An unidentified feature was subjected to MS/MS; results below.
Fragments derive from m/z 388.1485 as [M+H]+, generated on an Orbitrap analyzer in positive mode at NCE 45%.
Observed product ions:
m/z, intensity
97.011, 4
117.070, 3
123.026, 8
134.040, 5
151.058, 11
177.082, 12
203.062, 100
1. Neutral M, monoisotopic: 387.1417
2. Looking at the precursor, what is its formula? C20H23FN3O2S+
3. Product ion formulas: 203.062 C11H8FN2O+, 177.082 C10H10FN2+, 151.058 C9H11S+, 123.026 C7H7S+, 97.011 C5H5S+
4. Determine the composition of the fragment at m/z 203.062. C11H8FN2O+
5. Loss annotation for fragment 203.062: C9H15NOS
6. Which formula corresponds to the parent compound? C20H22FN3O2S
7. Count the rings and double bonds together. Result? 11
8. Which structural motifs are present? amide, alcohol, benzene ring, thiophene, pyrazole, aryl fluoride
9. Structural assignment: Cn1nc(-c2ccc(F)cc2)cc1C(=O)NCCC(CCO)c1cccs1
